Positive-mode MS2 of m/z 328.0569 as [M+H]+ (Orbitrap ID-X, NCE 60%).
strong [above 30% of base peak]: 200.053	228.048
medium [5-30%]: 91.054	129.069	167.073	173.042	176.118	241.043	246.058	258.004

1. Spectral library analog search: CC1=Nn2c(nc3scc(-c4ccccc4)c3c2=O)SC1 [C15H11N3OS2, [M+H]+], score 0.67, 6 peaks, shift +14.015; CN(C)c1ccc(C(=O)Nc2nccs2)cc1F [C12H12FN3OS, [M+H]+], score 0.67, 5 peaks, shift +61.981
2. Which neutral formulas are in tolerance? C16H13N3OS2 (-1.2 ppm), C15H9N3O6 (+1.5 ppm), C10H10ClN7O4 (+4.1 ppm); 45 CHNOPSFCl formulas within 5 ppm
3. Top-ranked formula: C16H13N3OS2
4. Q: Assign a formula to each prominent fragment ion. 258.004 C13H8NOS2+, 241.043 C13H9N2OS+, 91.054 C7H7+
5. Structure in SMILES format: CC1=Nn2c(nc3cc(-c4ccc(C)cc4)sc3c2=O)SC1
